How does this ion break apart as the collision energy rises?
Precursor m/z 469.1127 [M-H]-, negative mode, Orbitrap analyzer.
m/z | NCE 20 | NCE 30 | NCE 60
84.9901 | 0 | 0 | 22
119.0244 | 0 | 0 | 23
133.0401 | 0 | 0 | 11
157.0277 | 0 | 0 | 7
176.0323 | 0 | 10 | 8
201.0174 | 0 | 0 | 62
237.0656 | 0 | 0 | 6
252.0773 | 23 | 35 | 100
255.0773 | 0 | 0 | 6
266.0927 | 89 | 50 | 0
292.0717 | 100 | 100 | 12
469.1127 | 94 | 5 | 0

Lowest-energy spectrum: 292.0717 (C16H10N3O3-) on top. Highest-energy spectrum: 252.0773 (C14H10N3O2-) on top.
1. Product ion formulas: 292.0717 C16H10N3O3-; 266.0927 C15H12N3O2-; 252.0773 C14H10N3O2-; 201.0174 C9H4F3O2-; 84.9901 CF3O-
2. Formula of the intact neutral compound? C23H17F3N4O4
3. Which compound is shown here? 2-{3-benzyl-2,4-dioxo-1H,2H,3H,4H-pyrido[3,2-d]pyrimidin-1-yl}-N-[4-(trifluoromethoxy)phenyl]acetamide
4. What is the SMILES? O=C(Cn1c(=O)n(Cc2ccccc2)c(=O)c2ncccc21)Nc1ccc(OC(F)(F)F)cc1
